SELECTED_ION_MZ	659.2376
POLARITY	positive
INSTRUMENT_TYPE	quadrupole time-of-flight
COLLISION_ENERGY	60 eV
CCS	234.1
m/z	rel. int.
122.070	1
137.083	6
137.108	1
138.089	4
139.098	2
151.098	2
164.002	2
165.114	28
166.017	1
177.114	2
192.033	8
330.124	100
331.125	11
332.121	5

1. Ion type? [2M+H]+
2. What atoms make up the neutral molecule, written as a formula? C15H16ClN7
3. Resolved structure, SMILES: n1cc(C#N)cc(Cl)c1N1CC(N2CCn3c(C)nnc3C2)C1
